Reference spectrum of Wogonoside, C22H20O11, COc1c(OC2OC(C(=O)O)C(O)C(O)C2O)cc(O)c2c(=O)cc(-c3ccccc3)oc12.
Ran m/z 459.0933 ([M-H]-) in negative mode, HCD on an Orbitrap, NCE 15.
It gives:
59.014 5
85.029 8
95.014 6
103.004 5
113.024 80
175.025 45
283.060 100
459.091 7
